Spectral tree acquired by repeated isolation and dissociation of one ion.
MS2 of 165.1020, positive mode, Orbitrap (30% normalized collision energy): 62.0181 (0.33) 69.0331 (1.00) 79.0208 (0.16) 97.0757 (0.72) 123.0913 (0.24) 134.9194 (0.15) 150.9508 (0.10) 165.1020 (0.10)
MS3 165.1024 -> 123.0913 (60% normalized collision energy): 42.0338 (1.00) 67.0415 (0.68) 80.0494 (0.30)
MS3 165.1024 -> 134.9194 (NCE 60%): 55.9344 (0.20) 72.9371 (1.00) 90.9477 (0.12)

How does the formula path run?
C9H13N2O+ -(C2H2O)-> C7H11N2+
ADDUCT: [M+H-H2O]+
FORMULA: C9H14N2O2
SMILES: Cc1cc(C)nn1C(C)CC(=O)O
